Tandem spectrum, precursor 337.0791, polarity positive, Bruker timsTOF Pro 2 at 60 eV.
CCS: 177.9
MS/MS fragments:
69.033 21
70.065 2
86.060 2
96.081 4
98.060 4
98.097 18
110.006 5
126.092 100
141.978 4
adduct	[M+H]+
neutral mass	336.0715
precursor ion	C14H17N4O2S2+
fragments	126.092 C7H12NO+, 98.097 C6H12N+, 98.060 C5H8NO+, 96.081 C6H10N+, 69.033 C4H5O+
formula	C14H16N4O2S2
smiles	CCC(C(=O)Nc1nc(-c2ccsc2)ns1)N1CCCC1=O
name	2-(2-oxopyrrolidin-1-yl)-N-[3-(thiophen-3-yl)-1,2,4-thiadiazol-5-yl]butanamide
